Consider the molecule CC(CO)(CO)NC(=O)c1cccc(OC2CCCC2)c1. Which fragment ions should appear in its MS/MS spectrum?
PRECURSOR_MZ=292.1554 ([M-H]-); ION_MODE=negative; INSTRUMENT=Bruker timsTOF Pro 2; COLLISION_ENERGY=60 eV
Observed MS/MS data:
162.056 0.47 [C9H8NO2-] / 149.027 0.56 / 106.041 1.00 [C7H6O-]
